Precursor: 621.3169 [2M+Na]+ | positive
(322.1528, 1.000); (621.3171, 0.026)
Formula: C17H21N3O2
Fragments: 322.1528 C17H21N3NaO2+
Instrument: Bruker timsTOF Pro 2
Collision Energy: stepped 20/40/60 eV
Ccs: 237.9
